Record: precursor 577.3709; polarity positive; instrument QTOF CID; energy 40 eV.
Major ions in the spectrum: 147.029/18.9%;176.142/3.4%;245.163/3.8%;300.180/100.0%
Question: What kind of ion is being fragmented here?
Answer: [2M+Na]+
Question: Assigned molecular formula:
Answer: C14H23N5O
Question: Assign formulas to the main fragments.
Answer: 300.180 C14H23N5NaO+; 176.142 C10H19NNa+; 147.029 C4H4N4NaO+
Question: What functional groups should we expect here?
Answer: urea
Question: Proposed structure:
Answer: CC(C)C1N(C(=O)Nc2cn(C)nn2)CC12CCCC2
